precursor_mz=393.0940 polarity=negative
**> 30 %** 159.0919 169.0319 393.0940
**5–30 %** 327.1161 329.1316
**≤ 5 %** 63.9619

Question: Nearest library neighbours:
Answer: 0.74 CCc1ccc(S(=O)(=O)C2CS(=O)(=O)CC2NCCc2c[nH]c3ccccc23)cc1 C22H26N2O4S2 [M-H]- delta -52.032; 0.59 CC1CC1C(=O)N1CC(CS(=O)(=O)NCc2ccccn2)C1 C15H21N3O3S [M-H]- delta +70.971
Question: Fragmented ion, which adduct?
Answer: [M-H]-
Question: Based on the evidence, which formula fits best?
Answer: C18H22N2O4S2
Question: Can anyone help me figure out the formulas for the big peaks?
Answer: 327.1161 C18H19N2O2S-; 169.0319 C8H9O2S-; 159.0919 C10H11N2-
Question: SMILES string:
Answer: Cc1ccc(C)c(S(=O)(=O)Nc2ccc(N3CCCCS3(=O)=O)cc2)c1
Question: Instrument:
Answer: Orbitrap ID-X
Question: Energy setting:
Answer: NCE 20
